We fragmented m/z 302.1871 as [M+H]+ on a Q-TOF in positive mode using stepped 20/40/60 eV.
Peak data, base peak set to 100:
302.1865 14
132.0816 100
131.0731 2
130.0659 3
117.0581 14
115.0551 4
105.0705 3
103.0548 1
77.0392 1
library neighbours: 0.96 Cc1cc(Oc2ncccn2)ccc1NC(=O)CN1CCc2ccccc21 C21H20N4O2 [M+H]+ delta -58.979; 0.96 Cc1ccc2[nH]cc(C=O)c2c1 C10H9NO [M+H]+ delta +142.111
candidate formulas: C17H23N3O2 (+2.6 ppm), C16H28ClNO2 (-3.4 ppm), C12H24ClN7 (+5.5 ppm), C14H27N3O2S (-8.5 ppm), C12H21F2N7 (-9.4 ppm); 15 CHNOPSFCl formulas within 10 ppm
formula: C17H23N3O2
fragments: 132.0816 C9H10N+; 117.0581 C8H7N+; 115.0551 C9H7+
smiles: CC(=O)N1CCN(C(=O)CN2CCc3ccccc32)C(C)C1
